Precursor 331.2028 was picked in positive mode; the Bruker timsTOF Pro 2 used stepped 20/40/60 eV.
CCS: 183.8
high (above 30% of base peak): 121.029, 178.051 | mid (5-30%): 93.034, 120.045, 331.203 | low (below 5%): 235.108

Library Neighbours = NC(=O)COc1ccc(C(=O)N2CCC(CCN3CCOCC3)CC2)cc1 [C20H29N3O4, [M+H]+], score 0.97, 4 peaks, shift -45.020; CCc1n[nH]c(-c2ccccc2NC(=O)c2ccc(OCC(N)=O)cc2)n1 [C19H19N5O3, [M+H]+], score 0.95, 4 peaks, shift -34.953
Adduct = [M+H]+
Neutral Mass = 330.1943
Candidate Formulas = C19H26N2O3 (+3.6 ppm), C17H23FN6 (-3.9 ppm), C15H30F3O2P (+6.0 ppm), C13H27N6O2P (+6.7 ppm); 26 CHNOPSFCl formulas within 10 ppm
Formula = C19H26N2O3
Fragments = 178.051 C9H8NO3+; 121.029 C7H5O2+; 120.045 C7H6NO+; 93.034 C6H5O+
Smiles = CC1CCC(N(C(=O)c2ccc(OCC(N)=O)cc2)C2CC2)CC1
Name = 4-(carbamoylmethoxy)-N-cyclopropyl-N-(4-methylcyclohexyl)benzamide
